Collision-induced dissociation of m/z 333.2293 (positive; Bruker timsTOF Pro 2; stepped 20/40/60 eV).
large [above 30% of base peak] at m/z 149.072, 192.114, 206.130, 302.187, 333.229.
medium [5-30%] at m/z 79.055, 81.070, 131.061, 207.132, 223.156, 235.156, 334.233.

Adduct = [M+H]+
Formula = C18H28N4O2
Smiles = C1CC2(CCOCC2)N(C)CCN1C(=O)c1cncnc1C(C)C
